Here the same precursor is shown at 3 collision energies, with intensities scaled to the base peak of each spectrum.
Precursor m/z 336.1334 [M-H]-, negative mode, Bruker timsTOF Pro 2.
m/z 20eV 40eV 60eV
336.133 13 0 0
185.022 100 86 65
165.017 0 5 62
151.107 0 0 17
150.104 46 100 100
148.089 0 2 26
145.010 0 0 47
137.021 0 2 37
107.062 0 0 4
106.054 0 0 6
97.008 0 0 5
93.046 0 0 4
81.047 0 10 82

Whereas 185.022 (C9H4F3O-) is the most intense fragment under gentle conditions, 150.104 (C8H12N3-) prevails under harsh ones.
{"fragments": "185.022 C9H4F3O-; 165.017 C9H3F2O-; 150.104 C8H12N3-; 145.010 C9H2FO-; 137.021 C8H3F2-", "formula": "C17H18F3N3O", "smiles": "O=C(Cc1ccc(C(F)(F)F)cc1)N1CCCC(c2ccn[nH]2)C1"}
